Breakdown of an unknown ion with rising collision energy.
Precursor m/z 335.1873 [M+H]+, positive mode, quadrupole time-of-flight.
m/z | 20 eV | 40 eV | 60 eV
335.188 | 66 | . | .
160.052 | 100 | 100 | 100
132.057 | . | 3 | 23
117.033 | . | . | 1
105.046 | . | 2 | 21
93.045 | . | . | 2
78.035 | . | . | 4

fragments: 160.052 C8H6N3O+; 132.057 C7H6N3+
formula: C20H22N4O
smiles: Cc1ccn2ncc(C(=O)N3CCCC3CCc3ccccc3)c2n1
